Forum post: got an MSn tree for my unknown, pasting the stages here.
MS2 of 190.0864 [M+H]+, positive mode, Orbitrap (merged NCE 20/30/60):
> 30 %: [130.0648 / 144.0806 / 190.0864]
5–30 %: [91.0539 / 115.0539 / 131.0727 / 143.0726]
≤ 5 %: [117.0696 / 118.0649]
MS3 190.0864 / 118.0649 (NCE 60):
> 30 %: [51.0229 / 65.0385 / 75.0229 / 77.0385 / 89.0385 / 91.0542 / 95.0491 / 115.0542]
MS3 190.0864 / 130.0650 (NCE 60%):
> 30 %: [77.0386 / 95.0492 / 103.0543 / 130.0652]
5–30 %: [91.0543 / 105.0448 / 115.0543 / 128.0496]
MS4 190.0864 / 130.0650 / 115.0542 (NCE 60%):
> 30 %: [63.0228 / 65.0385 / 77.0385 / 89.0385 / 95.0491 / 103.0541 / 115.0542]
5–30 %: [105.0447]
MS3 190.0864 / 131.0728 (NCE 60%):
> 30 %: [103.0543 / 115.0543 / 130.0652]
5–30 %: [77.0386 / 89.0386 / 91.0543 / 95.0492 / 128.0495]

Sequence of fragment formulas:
C11H12NO2+, minus C3H4O2 gives C8H8N+
C11H12NO2+, minus C2H4O2 gives C9H8N+, minus HN gives C9H7+
C11H12NO2+, minus C2H3O2 gives C9H9N+
Q: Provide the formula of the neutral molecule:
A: C11H11NO2
Q: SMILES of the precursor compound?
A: Cc1cc2ccccc2n1CC(=O)O
